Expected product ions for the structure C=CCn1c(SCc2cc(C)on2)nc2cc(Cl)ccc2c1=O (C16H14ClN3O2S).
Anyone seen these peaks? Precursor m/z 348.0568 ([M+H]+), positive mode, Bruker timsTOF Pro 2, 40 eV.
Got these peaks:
264.0001: 45.6 "C11H7ClN3OS+"
251.0041: 75.7 "C11H8ClN2OS+"
236.9891: 99.5 "C10H6ClN2OS+"
232.0334: 49.1
231.0323: 54.7
224.9890: 100.0 "C9H6ClN2OS+"
219.0315: 73.5 "C11H8ClN2O+"
195.9625: 63.7 "C8H3ClNOS+"
181.0172: 52.5 "C8H6ClN2O+"
179.0017: 45.4 "C8H4ClN2O+"
166.0062: 93.6
96.0448: 68.8 "C5H6NO+"
94.0656: 39.4
85.0106: 41.9
CCS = 175.7
